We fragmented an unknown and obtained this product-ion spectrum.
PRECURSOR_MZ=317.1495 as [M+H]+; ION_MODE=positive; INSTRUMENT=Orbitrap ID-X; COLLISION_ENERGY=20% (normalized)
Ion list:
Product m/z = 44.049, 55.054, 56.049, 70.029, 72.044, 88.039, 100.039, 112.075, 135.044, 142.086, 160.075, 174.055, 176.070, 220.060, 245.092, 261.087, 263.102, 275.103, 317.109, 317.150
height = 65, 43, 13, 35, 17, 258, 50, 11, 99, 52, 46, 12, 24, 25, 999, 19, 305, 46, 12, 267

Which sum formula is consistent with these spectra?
C17H20N2O4
Compound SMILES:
c1ccc(OC)c(-c2cc(C(=O)N3CCOCCC3C)no2)c1
